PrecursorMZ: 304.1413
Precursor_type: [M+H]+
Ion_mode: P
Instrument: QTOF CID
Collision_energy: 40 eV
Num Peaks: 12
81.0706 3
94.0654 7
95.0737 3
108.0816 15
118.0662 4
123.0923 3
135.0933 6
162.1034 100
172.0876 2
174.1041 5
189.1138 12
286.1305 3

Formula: C14H17N5O3
Smiles: Cc1nc(CC2CCCN(c3cnc(C(=O)O)cn3)C2)no1
Name: 5-{3-[(5-methyl-1,2,4-oxadiazol-3-yl)methyl]piperidin-1-yl}pyrazine-2-carboxylic acid
